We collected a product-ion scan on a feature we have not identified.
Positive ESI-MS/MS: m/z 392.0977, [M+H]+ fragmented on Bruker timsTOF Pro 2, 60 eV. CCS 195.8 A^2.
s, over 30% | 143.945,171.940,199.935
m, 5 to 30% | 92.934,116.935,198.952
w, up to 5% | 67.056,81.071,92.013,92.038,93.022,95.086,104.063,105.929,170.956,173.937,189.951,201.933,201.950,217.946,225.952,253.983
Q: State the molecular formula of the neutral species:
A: C18H22BrN3O2
Q: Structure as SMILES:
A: N#CC1CCC(CNC(=O)c2cc(Br)cnc2OCC2CC2)CC1
